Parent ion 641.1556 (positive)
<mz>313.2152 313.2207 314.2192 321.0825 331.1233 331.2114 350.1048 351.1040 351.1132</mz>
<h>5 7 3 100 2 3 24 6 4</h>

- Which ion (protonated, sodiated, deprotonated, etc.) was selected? [2M+H]+
- Which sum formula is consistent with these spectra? C14H13FN4O2S
- What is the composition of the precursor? C28H27F2N8O4S2+
- Which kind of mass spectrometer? Bruker timsTOF Pro 2
- Collision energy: 20 eV
- Collision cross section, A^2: 243.9
